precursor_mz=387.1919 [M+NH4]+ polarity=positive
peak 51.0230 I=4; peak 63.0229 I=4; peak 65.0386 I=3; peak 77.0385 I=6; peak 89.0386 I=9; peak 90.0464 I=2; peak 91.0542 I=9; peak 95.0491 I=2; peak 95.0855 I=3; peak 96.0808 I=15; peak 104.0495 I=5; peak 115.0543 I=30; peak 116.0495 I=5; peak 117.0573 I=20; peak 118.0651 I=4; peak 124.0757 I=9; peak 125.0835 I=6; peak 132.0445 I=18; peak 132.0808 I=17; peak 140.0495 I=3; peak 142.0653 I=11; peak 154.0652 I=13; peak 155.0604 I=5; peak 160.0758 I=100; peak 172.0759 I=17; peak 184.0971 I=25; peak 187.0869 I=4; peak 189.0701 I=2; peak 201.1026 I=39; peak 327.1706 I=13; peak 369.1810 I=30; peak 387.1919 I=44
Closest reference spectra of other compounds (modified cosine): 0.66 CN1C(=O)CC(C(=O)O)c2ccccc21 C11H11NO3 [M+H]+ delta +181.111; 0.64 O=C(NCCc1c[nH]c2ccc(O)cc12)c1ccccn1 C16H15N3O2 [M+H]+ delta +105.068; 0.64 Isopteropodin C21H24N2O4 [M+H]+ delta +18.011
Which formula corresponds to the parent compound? C21H23NO5
Main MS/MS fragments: 172.0759 C11H10NO+; 160.0758 C10H10NO+; 154.0652 C11H8N+; 132.0808 C9H10N+; 132.0445 C8H6NO+; 117.0573 C8H7N+; 115.0543 C9H7+; 96.0808 C6H10N+
Characteristic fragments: 91.0542 = benzyl/tropylium
Which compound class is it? Organoheterocyclic compounds > Benzazepines
NPClassifier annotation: Alkaloids / Tyrosine alkaloids / Isoquinoline alkaloids
Structural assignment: COc1cc2c(cc1O)C1(OC)Cc3ccc4c(c3C1N(C)CC2)OCO4
Exam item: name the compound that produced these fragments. Fumaritridine
Occurs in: Fumaria rostellata
MS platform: Orbitrap ID-X, MSn scans merged into one pseudo-MS2
Collision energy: NCE 20/40/45/60 merged
